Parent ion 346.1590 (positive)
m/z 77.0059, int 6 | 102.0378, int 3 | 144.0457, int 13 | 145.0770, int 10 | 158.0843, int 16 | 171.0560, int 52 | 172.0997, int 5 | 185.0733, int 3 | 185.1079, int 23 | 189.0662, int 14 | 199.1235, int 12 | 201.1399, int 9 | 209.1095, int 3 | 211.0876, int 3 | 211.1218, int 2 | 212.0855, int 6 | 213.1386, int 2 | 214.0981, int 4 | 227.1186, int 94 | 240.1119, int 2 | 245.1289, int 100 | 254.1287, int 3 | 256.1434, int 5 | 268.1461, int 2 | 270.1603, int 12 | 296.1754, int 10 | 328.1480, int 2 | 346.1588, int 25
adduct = [M+H]+
formula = C18H23N3O2S
groups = amide; benzene ring; pyrazole
smiles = CC(C)(C)c1nn(-c2ccccc2)cc1C(=O)N1CCS(=O)CC1
instrument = Bruker timsTOF Pro 2
collision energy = 40 eV
ccs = 184.4
